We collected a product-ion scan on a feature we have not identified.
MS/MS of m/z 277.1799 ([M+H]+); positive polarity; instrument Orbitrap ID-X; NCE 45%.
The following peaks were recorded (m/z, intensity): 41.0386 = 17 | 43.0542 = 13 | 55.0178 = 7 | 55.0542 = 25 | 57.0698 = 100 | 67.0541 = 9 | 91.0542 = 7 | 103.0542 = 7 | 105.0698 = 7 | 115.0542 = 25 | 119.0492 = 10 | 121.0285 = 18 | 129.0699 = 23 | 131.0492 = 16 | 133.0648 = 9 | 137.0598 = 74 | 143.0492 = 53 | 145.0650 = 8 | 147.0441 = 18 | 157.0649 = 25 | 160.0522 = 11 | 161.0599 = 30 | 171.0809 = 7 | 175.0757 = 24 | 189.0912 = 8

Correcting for [M+H]+, the parent compound comes out at 277.1799 - 1.0073 = 276.1726 Da.
My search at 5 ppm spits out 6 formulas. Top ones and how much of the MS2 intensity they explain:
C17H24O3 +0.3 ppm, 84%
C12H25ClN4O +3.4 ppm, 44%
C11H25N4O2P +4.0 ppm, 36%
Fragment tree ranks C17H24O3 first (+0.3 ppm, RDBE 6).
Here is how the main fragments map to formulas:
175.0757 C11H11O2+, loss of C6H14O
161.0599 C10H9O2+, loss of C7H16O
157.0649 C11H9O+, loss of C6H16O2
143.0492 C10H7O+, loss of C7H18O2
137.0598 C8H9O2+, loss of C9H16O
129.0699 C10H9+, loss of C7H16O3
115.0542 C9H7+, loss of C8H18O3
57.0698 C4H9+, loss of C13H16O3; butyl cation
55.0542 C4H7+, loss of C13H18O3
ID: CCCCCCCC(=O)C=Cc1ccc(O)c(OC)c1  FORMULA: C17H24O3
Chemical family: Phenylpropanoids and polyketides > Cinnamic acids and derivatives > Hydroxycinnamic acids and derivatives
